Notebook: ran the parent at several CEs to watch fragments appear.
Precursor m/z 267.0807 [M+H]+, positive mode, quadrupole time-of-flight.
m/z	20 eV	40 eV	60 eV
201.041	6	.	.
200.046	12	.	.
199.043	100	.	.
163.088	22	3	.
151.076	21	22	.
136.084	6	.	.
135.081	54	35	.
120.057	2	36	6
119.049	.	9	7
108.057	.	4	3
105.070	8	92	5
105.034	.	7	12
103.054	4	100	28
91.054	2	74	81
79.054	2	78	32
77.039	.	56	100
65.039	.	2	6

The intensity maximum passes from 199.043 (C9H11O3S+) at low energy to 77.039 (C6H5+) at high energy.
1. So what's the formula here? C12H14N2O3S
2. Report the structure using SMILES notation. CCc1cc(S(=O)(=O)n2ccnc2)ccc1OC
